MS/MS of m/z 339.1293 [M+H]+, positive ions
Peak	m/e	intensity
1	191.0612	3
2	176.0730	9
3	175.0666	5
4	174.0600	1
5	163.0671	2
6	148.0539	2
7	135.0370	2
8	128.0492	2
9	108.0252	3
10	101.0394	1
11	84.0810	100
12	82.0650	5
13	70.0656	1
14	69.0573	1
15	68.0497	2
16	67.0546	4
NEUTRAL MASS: 338.1213
FORMULA: C15H19FN4O2S
FRAGMENTS: 175.0666 C10H8FN2+, 84.0810 C5H10N+, 82.0650 C5H8N+, 67.0546 C5H7+
SMILES: Cc1cnn(-c2ccc(S(=O)(=O)NC3CCCNC3)cc2F)c1
INSTRUMENT: Bruker timsTOF Pro 2
COLLISION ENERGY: 60 eV
CCS: 184.7
